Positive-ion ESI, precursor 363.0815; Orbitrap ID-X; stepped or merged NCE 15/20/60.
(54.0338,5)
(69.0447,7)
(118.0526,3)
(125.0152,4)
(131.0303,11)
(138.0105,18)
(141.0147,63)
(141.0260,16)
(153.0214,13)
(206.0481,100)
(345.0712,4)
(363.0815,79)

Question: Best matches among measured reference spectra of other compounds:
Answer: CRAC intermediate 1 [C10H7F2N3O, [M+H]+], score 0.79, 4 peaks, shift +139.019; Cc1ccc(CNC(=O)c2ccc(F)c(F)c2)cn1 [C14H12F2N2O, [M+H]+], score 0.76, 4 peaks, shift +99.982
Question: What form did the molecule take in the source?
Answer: [M+H]+
Question: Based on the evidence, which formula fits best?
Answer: C17H13ClF2N4O
Question: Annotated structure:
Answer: O=C(NCCc1nc(-c2ccc(Cl)cc2)n[nH]1)c1cc(F)cc(F)c1
